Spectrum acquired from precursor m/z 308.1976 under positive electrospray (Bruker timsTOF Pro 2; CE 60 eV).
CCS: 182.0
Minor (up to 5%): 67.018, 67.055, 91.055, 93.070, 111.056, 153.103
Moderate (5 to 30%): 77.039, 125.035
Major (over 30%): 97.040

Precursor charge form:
[M+H]+
Which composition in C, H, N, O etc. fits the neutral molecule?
C16H25N3O3
What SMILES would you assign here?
CC(C)Cn1[nH]c(CC(=O)NC2CC(O)C23CCC3)cc1=O
